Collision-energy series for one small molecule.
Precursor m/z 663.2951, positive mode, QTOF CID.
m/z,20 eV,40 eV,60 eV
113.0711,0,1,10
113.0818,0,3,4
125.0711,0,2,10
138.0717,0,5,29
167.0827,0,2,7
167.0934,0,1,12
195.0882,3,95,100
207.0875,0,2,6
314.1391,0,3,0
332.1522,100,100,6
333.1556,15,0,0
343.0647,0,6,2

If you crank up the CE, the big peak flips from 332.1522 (C16H19FN5O2+) to 195.0882 (C8H11N4O2+).
adduct	[2M+H]+
fragments	332.1522 C16H19FN5O2+, 195.0882 C8H11N4O2+, 138.0717 C8H9FN+
formula	C16H18FN5O2
smiles	Cc1cc(N2CC(C(=O)Nc3nnn(C)c3C)CC2=O)ccc1F
